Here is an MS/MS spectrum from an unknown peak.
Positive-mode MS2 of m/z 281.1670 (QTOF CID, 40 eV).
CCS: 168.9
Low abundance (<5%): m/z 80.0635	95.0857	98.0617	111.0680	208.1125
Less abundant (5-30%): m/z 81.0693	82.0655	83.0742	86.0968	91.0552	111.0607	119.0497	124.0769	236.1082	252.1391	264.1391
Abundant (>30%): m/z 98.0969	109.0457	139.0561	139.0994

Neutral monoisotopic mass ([M+H]+): 281.1670 - 1.0073 = 280.1597 Da
Q: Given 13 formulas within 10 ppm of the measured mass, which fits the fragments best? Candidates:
C8H21FN8S +1.2 ppm, 84%
C15H21FN2O2 +3.6 ppm, 97%
C8H18F2N8O +9.1 ppm, 70%
C15H21FN2O2 is favoured by the fragmentation data (+3.6 ppm; RDBE 6).
Interpretation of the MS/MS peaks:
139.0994 C8H13NO+, loss of C7H9FNO
139.0561 C8H8FO+, loss of C7H14N2O
111.0607 C7H8F+, loss of C8H14N2O2
109.0457 C7H6F+, loss of C8H16N2O2; fluorobenzyl
98.0969 C6H12N+, loss of C9H10FNO2
86.0968 C5H12N+, loss of C10H10FNO2
81.0693 C6H9+, loss of C9H13FN2O2
Confirmed: Cc1ccc(F)c(OCC(=O)NC2CCNC2(C)C)c1 (C15H21FN2O2).
